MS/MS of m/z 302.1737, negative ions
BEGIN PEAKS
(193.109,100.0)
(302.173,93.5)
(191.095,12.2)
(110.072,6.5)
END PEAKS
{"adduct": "[M-H]-", "neutral_mass": "303.1808", "formula": "C14H21N7O", "precursor_ion": "C14H20N7O-", "fragments": "193.109 C9H13N4O-; 191.095 C9H11N4O-; 110.072 C5H8N3-", "smiles": "CCc1nnc2n1CCN(CC(=O)Nc1cc(C)nn1C)C2", "instrument": "Bruker timsTOF Pro 2", "collision_energy": "20 eV", "ccs": "188.9"}
